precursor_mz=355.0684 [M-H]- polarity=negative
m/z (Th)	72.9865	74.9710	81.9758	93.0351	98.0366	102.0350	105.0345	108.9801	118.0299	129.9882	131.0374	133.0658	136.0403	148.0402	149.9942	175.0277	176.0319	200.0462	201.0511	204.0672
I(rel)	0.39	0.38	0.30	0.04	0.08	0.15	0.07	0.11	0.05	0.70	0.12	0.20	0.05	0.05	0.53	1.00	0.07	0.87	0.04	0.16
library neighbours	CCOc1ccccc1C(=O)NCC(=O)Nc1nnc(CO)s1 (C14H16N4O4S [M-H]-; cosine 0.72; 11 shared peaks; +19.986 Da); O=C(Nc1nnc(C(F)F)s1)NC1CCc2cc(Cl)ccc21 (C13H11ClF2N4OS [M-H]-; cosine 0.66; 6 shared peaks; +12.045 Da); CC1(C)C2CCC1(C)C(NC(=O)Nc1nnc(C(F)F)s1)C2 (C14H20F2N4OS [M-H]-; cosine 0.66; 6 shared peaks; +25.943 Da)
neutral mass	356.0755
formula	C14H14F2N4O3S
precursor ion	C14H13F2N4O3S-
groups	amide; benzene ring
smiles	CCOc1ccccc1C(=O)NCC(=O)Nc1nnc(C(F)F)s1
instrument	Bruker timsTOF Pro 2
collision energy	60 eV
ccs	176.6
